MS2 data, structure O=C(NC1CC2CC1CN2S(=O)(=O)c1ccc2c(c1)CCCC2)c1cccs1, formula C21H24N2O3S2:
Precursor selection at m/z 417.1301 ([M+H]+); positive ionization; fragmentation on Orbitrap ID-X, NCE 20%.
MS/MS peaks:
strong (>30%): 417.1294 [C21H25N2O3S2+]
medium (5-30%): 110.9898 [C5H3OS+] 224.0739 [C11H14NO2S+]
weak (<5%): 128.0162 [C5H6NOS+] 138.0371 [C7H8NS+] 195.0476 [C10H11O2S+] 264.1053 [C14H18NO2S+] 290.1210 [C16H20NO2S+]
